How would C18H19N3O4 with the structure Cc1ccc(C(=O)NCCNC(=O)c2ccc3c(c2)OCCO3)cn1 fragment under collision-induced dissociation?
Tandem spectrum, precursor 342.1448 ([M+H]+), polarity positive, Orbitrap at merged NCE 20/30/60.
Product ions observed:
79.054 = 3; 107.012 = 6; 153.054 = 4; 162.102 = 7; 163.039 = 100; 205.097 = 3; 342.144 = 20
